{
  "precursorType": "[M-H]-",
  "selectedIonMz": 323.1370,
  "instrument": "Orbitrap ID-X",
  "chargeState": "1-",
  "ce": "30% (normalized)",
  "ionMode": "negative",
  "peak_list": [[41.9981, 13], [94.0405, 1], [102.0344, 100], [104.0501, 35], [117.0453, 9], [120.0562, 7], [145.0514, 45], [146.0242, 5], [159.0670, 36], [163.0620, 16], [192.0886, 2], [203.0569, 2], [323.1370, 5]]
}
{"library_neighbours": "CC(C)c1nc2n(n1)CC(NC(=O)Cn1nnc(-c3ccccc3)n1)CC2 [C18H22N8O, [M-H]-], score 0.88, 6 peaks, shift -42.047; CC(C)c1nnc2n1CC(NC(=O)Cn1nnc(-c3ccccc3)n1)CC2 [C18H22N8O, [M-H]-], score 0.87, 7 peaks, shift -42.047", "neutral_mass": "324.1447", "formula": "C15H16N8O", "fragments": "163.0620 C7H7N4O-, 159.0670 C8H7N4-, 145.0514 C7H5N4-, 120.0562 C6H6N3-, 41.9981 CNO-", "diagnostic_ions": "41.9981 = cyanate", "groups": "amide; benzene ring", "smiles": "O=C(Cn1nnc(-c2ccccc2)n1)NC1CCc2ncnn2C1", "name": "2-(5-phenyl-2H-1,2,3,4-tetrazol-2-yl)-N-{5H,6H,7H,8H-[1,2,4]triazolo[1,5-a]pyridin-6-yl}acetamide"}
